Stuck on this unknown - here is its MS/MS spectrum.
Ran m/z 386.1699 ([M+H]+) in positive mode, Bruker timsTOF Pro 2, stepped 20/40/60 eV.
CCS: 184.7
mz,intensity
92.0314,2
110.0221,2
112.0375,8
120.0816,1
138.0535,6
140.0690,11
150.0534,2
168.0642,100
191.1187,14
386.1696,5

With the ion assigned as [M+H]+, the free molecule has mass 386.1699 - 1.0073 = 385.1626.
The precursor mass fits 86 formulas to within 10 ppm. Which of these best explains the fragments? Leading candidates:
C14H24N7O4P -0.3 ppm, 100%
C15H23F4N3O4 +0.4 ppm, 100%
C18H22F3N3O3 +3.4 ppm, 100%
C16H19N9O3 +4.0 ppm, 100%
Although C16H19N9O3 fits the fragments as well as C18H22F3N3O3 does, the formula is C18H22F3N3O3 (+3.4 ppm, RDBE 8).
Breaking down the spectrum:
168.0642 C6H9F3NO+, loss of C12H14N2O2
140.0690 C5H9F3N+, loss of C13H14N2O3
138.0535 C5H7F3N+, loss of C13H16N2O3
112.0375 C3H5F3N+, loss of C15H18N2O3
Identification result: 1-(4-methylphenyl)-4-[4-(2,2,2-trifluoroethyl)morpholine-3-carbonyl]piperazin-2-one (C18H22F3N3O3) with SMILES Cc1ccc(N2CCN(C(=O)C3COCCN3CC(F)(F)F)CC2=O)cc1.
